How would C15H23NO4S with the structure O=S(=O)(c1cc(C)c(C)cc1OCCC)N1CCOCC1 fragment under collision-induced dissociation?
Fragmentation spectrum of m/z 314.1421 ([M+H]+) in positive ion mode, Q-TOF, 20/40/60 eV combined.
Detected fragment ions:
- 30-100%: 91.0544 [C7H7+] 141.0375 [C7H9OS+] 169.0325 [C8H9O2S+]
- 5-30%: 77.0387 [C6H5+] 79.0543 88.0758 [C4H10NO+] 92.0618 [C7H8+] 93.0696 [C7H9+] 125.0425 [C7H9S+] 137.0603 153.0375 [C8H9OS+] 165.0377 [C9H9OS+] 167.0506 227.0740 [C11H15O3S+] 272.0958 [C12H18NO4S+] 314.1423 [C15H24NO4S+]
Ion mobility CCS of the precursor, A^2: 168.2
